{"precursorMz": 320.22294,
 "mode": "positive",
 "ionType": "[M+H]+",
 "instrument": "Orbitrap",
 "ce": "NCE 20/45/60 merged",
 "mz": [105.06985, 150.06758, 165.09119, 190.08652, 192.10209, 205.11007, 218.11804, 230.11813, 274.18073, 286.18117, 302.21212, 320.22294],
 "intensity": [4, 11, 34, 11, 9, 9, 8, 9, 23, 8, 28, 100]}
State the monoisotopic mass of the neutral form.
319.2147
Neutral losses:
H2O (water) to 302.21212
State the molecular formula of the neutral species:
C19H29NO3
Double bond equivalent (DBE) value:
6
Class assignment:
Organoheterocyclic compounds > Tetrahydroisoquinolines
Putative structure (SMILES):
COc1cc2c(cc1OC)C1CC(O)C(CC(C)C)CN1CC2
